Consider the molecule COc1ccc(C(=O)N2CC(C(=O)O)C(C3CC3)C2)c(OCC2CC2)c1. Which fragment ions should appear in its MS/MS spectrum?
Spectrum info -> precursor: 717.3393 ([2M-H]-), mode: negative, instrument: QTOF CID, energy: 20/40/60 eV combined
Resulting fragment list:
m/z,rel. int.,assignment
123.0452,3,C7H7O2-
260.1285,7,C15H18NO3-
314.1764,11,C19H24NO3-
358.1654,100,C20H24NO5-
Collision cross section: 256.1
